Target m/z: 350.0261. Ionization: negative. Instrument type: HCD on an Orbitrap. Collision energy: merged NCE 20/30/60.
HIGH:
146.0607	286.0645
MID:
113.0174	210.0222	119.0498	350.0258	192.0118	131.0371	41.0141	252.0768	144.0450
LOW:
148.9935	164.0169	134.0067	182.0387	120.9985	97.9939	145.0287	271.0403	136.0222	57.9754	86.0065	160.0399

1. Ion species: [M-H]-
2. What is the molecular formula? C14H13N3O4S2
3. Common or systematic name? meloxicam
4. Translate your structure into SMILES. Cc1cnc(NC(=O)C2=C(O)c3ccccc3S(=O)(=O)N2C)s1
